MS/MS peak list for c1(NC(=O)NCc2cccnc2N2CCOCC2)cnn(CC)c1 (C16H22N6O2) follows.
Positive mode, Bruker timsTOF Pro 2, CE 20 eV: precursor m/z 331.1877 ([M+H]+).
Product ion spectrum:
LARGE (>30%): [165.1027 [C9H13N2O+]	177.1024 [C10H13N2O+]	331.1884 [C16H23N6O2+]]
MEDIUM (5-30%): [220.1082 [C11H14N3O2+]	138.0666 [C6H8N3O+]]
SMALL (<5%): [167.0953	194.1281 [C10H16N3O+]]
